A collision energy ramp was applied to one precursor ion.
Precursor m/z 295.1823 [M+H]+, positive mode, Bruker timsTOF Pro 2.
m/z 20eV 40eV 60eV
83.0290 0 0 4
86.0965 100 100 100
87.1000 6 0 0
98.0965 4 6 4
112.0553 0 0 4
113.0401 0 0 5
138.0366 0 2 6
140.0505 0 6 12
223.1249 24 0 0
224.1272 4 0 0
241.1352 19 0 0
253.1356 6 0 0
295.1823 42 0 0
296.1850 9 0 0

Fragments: 241.1352 C12H18FN2O2+, 223.1249 C12H16FN2O+, 140.0505 C7H7FNO+, 86.0965 C5H12N+
Formula: C16H23FN2O2
Smiles: c1c(F)ccc(NC(=O)CN(C)C(C)C)c1OCC1CC1
Name: N-[2-(cyclopropylmethoxy)-4-fluorophenyl]-2-[methyl(propan-2-yl)amino]acetamide
